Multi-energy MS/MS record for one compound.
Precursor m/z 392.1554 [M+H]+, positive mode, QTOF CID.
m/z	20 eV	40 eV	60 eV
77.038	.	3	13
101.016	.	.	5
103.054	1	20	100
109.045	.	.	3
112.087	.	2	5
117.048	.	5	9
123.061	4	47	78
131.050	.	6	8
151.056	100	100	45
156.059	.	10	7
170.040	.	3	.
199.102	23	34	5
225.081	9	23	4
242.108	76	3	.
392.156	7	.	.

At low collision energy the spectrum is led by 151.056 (C9H8FO+); at high energy, 103.054 (C8H7+) takes over.
Assign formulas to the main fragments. 151.056 C9H8FO+, 123.061 C8H8F+, 103.054 C8H7+, 77.038 C6H5+
Determine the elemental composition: C18H22FN5O2S
Best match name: 4-(3-ethyl-1,2,4-thiadiazol-5-yl)-N-[(4S)-8-fluoro-3,4-dihydro-2H-1-benzopyran-4-yl]piperazine-1-carboxamide
Structure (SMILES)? CCc1nsc(N2CCN(C(=O)NC3CCOc4c(F)cccc43)CC2)n1
